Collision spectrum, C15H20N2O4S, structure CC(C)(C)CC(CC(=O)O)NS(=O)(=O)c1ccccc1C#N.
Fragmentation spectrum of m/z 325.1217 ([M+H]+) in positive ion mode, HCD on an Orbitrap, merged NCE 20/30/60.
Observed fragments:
small peaks (<5%): 41.0385; 69.0697; 143.1068; 182.0270
mid-size peaks (5-30%): 55.0541; 69.0333; 83.0853; 120.0441; 183.0224; 184.0063; 209.0381; 325.1220
big peaks (>30%): 57.0697; 97.1011; 125.0961; 307.1117
